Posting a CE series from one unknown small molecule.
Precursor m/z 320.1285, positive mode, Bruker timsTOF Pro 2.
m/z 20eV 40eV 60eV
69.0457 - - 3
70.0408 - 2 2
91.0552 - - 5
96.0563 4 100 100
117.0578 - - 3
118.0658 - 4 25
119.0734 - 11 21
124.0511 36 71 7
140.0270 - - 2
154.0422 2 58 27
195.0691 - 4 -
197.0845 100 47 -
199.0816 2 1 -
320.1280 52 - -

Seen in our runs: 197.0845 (C10H14ClN2+) tops the low-energy scan, 96.0563 (C4H6N3+) tops the high-energy scan.
1. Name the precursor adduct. [M+H]+
2. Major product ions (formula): 197.0845 C10H14ClN2+, 154.0422 C8H9ClN+, 124.0511 C5H6N3O+, 119.0734 C8H9N+, 118.0658 C8H8N+, 96.0563 C4H6N3+
3. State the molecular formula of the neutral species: C15H18ClN5O
4. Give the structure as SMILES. O=C(CCc1nnc[nH]1)N1CCN(c2ccccc2Cl)CC1
